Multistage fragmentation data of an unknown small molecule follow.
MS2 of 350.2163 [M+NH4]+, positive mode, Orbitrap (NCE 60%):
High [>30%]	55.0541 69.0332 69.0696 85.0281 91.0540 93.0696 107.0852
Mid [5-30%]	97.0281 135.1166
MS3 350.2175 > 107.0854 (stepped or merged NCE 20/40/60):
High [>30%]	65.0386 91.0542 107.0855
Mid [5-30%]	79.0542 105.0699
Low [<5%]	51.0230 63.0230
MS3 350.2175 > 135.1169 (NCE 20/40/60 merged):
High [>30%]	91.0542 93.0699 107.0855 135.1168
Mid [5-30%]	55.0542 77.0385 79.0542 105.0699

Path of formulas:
C16H32NO7+ -(C8H21NO7)-> C8H11+
C16H32NO7+ -(C6H17NO7)-> C10H15+
Formula	C16H28O7
Np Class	Terpenoids; Monoterpenoids; Acyclic monoterpenoids
Smiles	CC(C)=CCC(O)C(C)=CCOC1OC(CO)C(O)C(O)C1O
Name	Rosiridin
